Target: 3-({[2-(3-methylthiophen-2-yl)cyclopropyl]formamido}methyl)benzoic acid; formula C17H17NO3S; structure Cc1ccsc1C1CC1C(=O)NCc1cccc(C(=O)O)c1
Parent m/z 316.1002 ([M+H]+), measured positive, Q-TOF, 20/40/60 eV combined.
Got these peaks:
High, above 30% of base peak: 135.045 165.039 298.090
Mid, 5-30%: 77.039 79.055 91.055 97.011 107.050 119.050 131.050 134.061 137.043 150.014 316.101
Low, below 5%: 89.039 103.055
